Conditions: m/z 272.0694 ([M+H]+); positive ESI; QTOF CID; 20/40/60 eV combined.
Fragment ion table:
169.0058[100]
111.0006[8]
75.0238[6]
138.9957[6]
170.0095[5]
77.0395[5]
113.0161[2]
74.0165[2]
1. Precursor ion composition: C12H15ClNO4+
2. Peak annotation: 169.0058 C8H6ClO2+; 111.0006 C6H4Cl+; 75.0238 C6H3+
3. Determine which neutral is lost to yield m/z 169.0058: C4H9NO2
4. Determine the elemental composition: C12H14ClNO4
5. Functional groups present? carboxylic acid, tertiary amine, benzene ring, aryl chloride
6. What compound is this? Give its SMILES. CN(CCC(=O)O)Cc1cc(Cl)c2c(c1)OCO2
